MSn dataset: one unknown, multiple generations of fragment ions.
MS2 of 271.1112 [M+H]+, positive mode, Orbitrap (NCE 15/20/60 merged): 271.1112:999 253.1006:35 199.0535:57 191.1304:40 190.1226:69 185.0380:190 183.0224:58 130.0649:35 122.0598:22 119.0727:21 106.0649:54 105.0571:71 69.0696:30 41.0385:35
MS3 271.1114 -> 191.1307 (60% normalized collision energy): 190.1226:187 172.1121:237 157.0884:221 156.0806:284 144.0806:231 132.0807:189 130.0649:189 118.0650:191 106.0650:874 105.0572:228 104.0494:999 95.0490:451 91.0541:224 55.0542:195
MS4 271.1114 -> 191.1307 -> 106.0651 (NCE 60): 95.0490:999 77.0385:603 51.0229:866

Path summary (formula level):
C12H19N2O3S+ -(H2NO2S)-> C12H17NO+ -(C5H9O)-> C7H8N+
Give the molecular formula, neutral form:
C12H18N2O3S
Which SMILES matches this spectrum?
C(O)C1CCN(c2ccc(S(N)(=O)=O)cc2)CC1
